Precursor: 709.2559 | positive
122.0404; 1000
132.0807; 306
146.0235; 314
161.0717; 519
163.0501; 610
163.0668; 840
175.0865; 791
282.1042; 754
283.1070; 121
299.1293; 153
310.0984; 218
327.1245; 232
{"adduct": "[2M+H]+", "formula": "C17H15FN6O2", "fragments": "175.0865 C10H11N2O+, 163.0501 C8H7N2O2+, 146.0235 C8H4NO2+, 132.0807 C9H10N+", "smiles": "CC(C(=O)Nc1ccc(C(N)=O)cc1)n1nnc(-c2ccc(F)cc2)n1", "instrument": "Bruker timsTOF Pro 2", "collision_energy": "60 eV", "ccs": "252.4"}
